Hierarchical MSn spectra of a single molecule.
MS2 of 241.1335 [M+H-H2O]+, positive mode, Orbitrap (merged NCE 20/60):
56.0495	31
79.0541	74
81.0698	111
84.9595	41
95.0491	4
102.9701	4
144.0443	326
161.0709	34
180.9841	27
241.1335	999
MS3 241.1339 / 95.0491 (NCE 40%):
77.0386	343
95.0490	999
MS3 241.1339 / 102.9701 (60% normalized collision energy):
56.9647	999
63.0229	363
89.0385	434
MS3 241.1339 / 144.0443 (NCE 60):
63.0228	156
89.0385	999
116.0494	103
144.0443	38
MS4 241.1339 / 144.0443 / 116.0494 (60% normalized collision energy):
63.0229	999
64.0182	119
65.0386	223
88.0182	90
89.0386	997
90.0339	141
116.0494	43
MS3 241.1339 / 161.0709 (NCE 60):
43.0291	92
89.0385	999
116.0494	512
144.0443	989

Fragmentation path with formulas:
C15H17N2O+, minus C9H10N2 gives C6H7O+
C15H17N2O+, minus C6H11N gives C9H6NO+, minus CO gives C8H6N+
Formula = C15H18N2O2
Smiles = NCC1CCCC1NC(=O)c1cc2ccccc2o1
